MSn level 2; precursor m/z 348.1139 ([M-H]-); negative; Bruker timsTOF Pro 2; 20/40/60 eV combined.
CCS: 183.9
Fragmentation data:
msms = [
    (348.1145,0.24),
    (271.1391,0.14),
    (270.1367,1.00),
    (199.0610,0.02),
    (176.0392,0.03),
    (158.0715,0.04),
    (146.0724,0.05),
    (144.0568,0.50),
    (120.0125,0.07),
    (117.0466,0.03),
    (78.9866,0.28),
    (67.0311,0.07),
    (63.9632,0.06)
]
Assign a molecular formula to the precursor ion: C15H18N5O3S-. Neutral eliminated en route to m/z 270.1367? CH2O2S. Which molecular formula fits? C15H19N5O3S. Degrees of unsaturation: 9. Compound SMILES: CS(=O)(=O)N1CCCC1C(=O)NCc1ccnc(-n2cccn2)c1.
